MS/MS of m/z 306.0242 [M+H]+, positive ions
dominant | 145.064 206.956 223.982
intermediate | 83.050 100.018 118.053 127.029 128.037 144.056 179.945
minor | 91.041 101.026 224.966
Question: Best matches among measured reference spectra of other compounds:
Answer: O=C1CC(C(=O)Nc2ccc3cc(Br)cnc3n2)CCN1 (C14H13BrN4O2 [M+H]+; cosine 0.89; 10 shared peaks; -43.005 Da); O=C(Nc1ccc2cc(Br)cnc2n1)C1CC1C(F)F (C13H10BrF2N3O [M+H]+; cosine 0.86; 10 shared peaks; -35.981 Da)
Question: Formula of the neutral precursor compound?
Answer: C13H12BrN3O
Question: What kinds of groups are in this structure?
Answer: amide; pyridine; aryl bromide
Question: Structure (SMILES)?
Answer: CC1CC1C(=O)Nc1ccc2cc(Br)cnc2n1
Question: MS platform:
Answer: Bruker timsTOF Pro 2
Question: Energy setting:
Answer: 60 eV
Question: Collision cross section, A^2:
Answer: 160.7
